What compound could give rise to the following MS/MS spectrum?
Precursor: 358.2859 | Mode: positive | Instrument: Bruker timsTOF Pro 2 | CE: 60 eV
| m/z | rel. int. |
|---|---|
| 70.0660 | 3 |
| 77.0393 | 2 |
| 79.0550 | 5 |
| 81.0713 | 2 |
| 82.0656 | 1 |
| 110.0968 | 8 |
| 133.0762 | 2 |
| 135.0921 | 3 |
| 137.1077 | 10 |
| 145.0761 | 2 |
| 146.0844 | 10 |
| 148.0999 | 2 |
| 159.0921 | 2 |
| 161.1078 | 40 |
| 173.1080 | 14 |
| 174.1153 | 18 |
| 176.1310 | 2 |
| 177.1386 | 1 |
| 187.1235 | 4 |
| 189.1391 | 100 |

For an [M+H]+ ion, the uncharged species has mass 358.2859 - 1.0073 = 357.2786 Da.
Formula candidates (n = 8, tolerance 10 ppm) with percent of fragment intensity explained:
C19H36FN3O2 -1.5 ppm, 8%
C22H35N3O +1.7 ppm, 96%
C15H32FN9 +6.0 ppm, 25%
Formula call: C22H35N3O | +1.7 ppm | RDBE 7
Diagnostic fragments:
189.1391 C12H17N2+, loss of C10H19NO
174.1153 C11H14N2+, loss of C11H22NO
173.1080 C11H13N2+, loss of C11H23NO
161.1078 C10H13N2+, loss of C12H23NO
146.0844 C9H10N2+, loss of C13H26NO
Compound: C1CCCc2c1nc(C1CCCN1C(=O)C1CCC(C(C)C)CC1)n2C; Formula: C22H35N3O
